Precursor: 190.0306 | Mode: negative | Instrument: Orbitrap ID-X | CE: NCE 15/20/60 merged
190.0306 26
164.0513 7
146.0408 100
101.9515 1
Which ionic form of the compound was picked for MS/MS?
[M-H]-
Which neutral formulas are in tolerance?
C10H6FNO2 (-2.0 ppm), C5H7ClFN5 (+2.5 ppm), C13H5NO (+4.0 ppm)
Which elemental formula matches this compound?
C10H6FNO2
Predicted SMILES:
O=C(O)c1cnc2c(F)cccc2c1
